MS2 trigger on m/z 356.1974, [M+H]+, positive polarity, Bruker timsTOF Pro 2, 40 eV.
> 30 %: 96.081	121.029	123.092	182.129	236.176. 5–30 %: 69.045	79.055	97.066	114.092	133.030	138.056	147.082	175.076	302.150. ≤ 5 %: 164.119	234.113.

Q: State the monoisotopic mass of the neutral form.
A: 355.1896
Q: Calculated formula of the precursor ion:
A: C20H26N3O3+
Q: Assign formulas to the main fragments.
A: 182.129 C9H16N3O+; 123.092 C7H11N2+; 121.029 C7H5O2+; 96.081 C6H10N+; 69.045 C3H5N2+
Q: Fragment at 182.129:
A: C9H16N3O+
Q: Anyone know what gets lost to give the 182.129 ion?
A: C11H10O2
Q: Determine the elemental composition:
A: C20H25N3O3
Q: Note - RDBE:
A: 10
Q: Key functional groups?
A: amide; alcohol; benzene ring; imidazole
Q: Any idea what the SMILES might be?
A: O=C(NC1CC(Cn2ccnc2)CC1O)c1ccccc1OCC1CC1
